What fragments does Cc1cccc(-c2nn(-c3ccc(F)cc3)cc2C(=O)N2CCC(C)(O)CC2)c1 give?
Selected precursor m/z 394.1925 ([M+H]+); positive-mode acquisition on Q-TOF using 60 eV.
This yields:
91.055; 17
95.030; 40 (C6H4F+)
103.055; 11
122.041; 81
130.066; 52
158.061; 49
223.091; 34
224.090; 14
234.072; 17 (C16H9FN+)
235.079; 18
236.076; 36 (C15H9FN2+)
249.083; 13 (C16H10FN2+)
250.091; 31 (C16H11FN2+)
251.098; 49 (C16H12FN2+)
279.094; 100 (C17H12FN2O+)
